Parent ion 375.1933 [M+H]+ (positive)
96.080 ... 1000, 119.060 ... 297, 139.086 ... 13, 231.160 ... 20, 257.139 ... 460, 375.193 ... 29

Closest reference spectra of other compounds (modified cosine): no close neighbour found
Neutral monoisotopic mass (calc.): 374.1855
Anyone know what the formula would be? C21H22N6O
Which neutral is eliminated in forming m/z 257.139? C7H6N2
To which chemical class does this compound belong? N-phenylureas
Structure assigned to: Glasdegib
Give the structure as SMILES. CN1CCC(NC(=O)Nc2ccc(C#N)cc2)CC1c1nc2ccccc2[nH]1
Instrument: Orbitrap ID-X
Which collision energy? NCE 20%
